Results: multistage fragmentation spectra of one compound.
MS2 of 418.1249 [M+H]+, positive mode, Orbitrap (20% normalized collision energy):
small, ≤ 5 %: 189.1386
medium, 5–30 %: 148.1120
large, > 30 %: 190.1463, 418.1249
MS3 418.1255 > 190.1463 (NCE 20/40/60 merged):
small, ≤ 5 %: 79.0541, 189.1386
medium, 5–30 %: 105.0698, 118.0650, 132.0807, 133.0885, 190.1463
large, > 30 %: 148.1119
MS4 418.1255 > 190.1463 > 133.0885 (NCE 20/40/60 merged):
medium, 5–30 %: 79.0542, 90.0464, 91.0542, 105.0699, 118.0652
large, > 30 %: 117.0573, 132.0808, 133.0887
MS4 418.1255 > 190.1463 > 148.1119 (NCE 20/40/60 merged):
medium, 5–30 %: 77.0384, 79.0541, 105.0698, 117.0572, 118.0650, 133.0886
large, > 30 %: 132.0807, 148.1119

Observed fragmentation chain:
C20H24N3O3S2+ -(C8H6NO3S2)-> C12H18N2+ -(C3H7N)-> C9H11N+
C20H24N3O3S2+ -(C8H6NO3S2)-> C12H18N2+ -(C2H4N)-> C10H14N+
{"formula": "C20H23N3O3S2", "smiles": "Cc1ccc(N2CCN(S(=O)(=O)c3cc(-c4cc(C)no4)cs3)CC2)c(C)c1", "name": "1-(2,4-DIMETHYLPHENYL)-4-{[4-(3-METHYL-1,2-OXAZOL-5-YL)THIOPHEN-2-YL]SULFONYL}PIPERAZINE"}
